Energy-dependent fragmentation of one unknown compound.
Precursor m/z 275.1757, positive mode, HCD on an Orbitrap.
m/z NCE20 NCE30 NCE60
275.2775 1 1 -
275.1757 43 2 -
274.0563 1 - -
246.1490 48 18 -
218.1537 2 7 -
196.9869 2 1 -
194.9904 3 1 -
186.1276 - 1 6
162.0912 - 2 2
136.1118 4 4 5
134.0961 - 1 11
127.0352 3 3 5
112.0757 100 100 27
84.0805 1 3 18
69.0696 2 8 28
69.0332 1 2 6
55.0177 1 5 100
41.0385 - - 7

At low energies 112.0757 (C6H10NO+) dominates the spectrum; 55.0177 (C3H3O+) does so at high energies.
Adduct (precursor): [M+H]+. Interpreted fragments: 246.1490 C15H20NO2+, 134.0961 C9H12N+, 112.0757 C6H10NO+, 84.0805 C5H10N+, 69.0696 C5H9+, 55.0177 C3H3O+. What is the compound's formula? C16H22N2O2. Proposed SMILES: CCc1cc(NC(=O)C2(C)CCC(=O)NC2)ccc1C.
